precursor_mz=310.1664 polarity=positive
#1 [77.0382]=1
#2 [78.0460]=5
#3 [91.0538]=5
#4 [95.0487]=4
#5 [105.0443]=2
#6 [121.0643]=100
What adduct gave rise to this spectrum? [M+H]+. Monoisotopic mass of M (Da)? 309.1590. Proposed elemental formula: C17H19N5O. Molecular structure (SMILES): COc1ccc(CN(C)C2CN(c3nccnc3C#N)C2)cc1. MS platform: Orbitrap ID-X. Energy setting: NCE 60.
